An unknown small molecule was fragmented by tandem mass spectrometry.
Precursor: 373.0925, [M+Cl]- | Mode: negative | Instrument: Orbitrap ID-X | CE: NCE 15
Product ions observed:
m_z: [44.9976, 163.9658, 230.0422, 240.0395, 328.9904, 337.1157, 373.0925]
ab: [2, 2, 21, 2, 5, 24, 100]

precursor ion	C17H17ClF3N2O2-
formula	C17H17F3N2O2
groups	alcohol, urea, benzene ring, trifluoromethyl
smiles	c1cc(C)ccc1NC(=O)NCC(O)c1ccc(C(F)(F)F)cc1
